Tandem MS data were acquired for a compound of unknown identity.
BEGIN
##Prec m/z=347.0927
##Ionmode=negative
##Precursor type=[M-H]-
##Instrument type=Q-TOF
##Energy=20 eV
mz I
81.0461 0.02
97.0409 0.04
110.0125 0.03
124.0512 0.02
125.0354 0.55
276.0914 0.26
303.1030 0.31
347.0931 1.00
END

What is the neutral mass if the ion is [M-H]-? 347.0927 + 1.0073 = 348.1000 Da.
How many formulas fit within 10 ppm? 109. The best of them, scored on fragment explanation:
C14H16N6O3S -1.4 ppm, 100%
C11H14F2N6O5 +1.7 ppm, 100%
C13H20N2O7S +2.5 ppm, 100%
C16H17ClN4O3 +3.0 ppm, 100%
C15H17N4O4P +3.5 ppm, 100%
Both C16H17ClN4O3 and C14H16N6O3S account for the product ions equally. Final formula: C16H17ClN4O3 (+3.0 ppm, RDBE 10).
Observed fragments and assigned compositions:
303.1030 C15H16ClN4O-, loss of carbon dioxide (CO2)
125.0354 C5H5N2O2-, loss of C11H11ClN2O
97.0409 C4H5N2O-, loss of C12H11ClN2O2
Fragment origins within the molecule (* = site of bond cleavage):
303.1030 *c1cc(C(=O)NC2CCN(c3cccc(Cl)c3)C2)n(C)n1
125.0354 *c1cc(C(=O)O)nn1C
Formula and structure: C16H17ClN4O3; Cn1nc(C(=O)O)cc1C(=O)NC1CCN(c2cccc(Cl)c2)C1
